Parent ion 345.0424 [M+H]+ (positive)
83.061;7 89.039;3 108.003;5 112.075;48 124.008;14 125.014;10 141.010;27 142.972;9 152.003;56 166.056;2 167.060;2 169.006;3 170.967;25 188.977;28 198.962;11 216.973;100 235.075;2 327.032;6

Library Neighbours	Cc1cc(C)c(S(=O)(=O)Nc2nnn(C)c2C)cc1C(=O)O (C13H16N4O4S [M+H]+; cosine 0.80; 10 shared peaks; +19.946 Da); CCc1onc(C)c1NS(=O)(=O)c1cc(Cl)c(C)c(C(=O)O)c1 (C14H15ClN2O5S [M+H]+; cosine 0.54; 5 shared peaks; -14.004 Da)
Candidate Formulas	C12H13ClN4O4S (+1.5 ppm), C8H11F3N6O2S2 (+4.1 ppm), C13H12O11 (-8.2 ppm), C15H15ClFO4P (-8.5 ppm); 131 CHNOPSFCl formulas within 10 ppm
Formula	C12H13ClN4O4S
Precursor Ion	C12H14ClN4O4S+
Smiles	Cc1c(Cl)cc(S(=O)(=O)Nc2nnn(C)c2C)cc1C(=O)O
Instrument	Bruker timsTOF Pro 2
Collision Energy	40 eV
Ccs	173.3
